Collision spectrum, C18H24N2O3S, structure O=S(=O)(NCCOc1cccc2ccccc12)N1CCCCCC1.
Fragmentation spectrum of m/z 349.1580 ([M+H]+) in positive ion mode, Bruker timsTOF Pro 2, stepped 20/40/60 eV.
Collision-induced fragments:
98.098 168; 100.113 38; 115.055 38; 127.055 33; 144.058 96; 145.065 100; 156.082 60; 162.059 284; 186.092 39; 205.102 1000; 250.054 42; 349.159 224
CCS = 172.8
